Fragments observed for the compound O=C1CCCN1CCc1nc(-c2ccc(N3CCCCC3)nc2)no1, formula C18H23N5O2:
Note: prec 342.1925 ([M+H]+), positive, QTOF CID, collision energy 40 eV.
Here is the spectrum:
DOMINANT, >30%: [257.1401 [C14H17N4O+]]
INTERMEDIATE, 5-30%: [255.1244 [C14H15N4O+], 204.1136, 203.1293 [C11H15N4+], 201.0773 [C10H9N4O+], 98.0601 [C5H8NO+]]
MINOR, <5%: [342.1911 [C18H24N5O2+], 140.0710]
Ion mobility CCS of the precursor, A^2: 188.8
